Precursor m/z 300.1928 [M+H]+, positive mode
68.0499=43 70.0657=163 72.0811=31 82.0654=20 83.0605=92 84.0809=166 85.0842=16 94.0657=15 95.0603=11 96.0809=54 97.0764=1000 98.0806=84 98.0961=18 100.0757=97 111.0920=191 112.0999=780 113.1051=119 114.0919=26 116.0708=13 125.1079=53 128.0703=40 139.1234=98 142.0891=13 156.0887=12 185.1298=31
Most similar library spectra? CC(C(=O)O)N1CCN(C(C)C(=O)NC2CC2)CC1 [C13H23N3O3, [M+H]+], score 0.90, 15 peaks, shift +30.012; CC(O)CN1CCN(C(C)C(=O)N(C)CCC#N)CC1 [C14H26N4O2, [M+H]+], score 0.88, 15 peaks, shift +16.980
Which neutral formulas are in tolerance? C14H25N3O4 (+3.4 ppm), C14H26ClN5 (-7.2 ppm), C9H23F2N7O2 (-8.7 ppm); 14 CHNOPSFCl formulas within 10 ppm
Composition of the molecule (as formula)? C14H25N3O4
Anything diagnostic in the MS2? 100.0757 = methylene-morpholinium
What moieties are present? carboxylic acid, amide, tertiary amine, piperazine, morpholine
Tentative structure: C(=O)(O)C(C)N1CCN(C(C)C(=O)N2CCOCC2)CC1
MS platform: Bruker timsTOF Pro 2
Collision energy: 60 eV
CCS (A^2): 171.9
